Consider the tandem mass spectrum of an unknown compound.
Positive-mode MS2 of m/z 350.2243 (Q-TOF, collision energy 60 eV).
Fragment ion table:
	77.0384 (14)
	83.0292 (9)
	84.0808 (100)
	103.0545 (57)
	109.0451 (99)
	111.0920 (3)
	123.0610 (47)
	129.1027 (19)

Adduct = [M+H]+
Formula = C19H28FN3O2
Smiles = CC(C)(C)C(NCC(=O)NC1CCCCNC1=O)c1cccc(F)c1
